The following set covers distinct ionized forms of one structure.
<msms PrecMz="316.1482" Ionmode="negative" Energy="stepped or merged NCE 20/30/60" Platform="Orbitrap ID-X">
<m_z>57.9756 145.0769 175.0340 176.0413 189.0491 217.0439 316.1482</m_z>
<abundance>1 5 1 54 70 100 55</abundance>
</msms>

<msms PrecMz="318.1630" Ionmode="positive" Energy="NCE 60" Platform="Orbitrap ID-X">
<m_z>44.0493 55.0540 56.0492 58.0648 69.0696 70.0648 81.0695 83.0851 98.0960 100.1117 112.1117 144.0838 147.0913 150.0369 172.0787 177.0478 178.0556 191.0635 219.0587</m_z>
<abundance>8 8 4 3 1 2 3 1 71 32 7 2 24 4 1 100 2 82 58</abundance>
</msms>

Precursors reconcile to 317.1555 from 316.1482 as [M-H]-, 317.1557 from 318.1630 as [M+H]+.
1. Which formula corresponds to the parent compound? C17H23N3OS
2. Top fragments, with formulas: from the [M-H]- precursor, 217.0439 C11H9N2OS-, 189.0491 C10H9N2S-, 176.0413 C9H8N2S-, 145.0769 C9H9N2-
3. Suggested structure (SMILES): Cc1cc2nc(SCC(=O)N3CCCCCC3)[nH]c2cc1C
4. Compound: 2-(1-azepanyl)-2-oxoethyl 5,6-dimethyl-1H-benzimidazol-2-yl sulfide
